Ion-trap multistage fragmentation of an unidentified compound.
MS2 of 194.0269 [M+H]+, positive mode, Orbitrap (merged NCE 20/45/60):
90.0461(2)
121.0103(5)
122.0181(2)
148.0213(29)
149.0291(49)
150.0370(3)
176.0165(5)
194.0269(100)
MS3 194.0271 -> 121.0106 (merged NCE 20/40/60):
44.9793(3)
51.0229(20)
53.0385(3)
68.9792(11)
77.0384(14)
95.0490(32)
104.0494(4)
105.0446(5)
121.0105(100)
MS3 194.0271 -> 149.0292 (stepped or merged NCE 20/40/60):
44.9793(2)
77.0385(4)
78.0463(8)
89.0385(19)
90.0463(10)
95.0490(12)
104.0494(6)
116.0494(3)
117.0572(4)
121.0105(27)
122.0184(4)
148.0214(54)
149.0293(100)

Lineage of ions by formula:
C9H8NO2S+ -(CHO2)-> C8H7NS+
- Formula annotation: C9H7NO2S
- Structure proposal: O=C(O)Cc1ccc2ncsc2c1
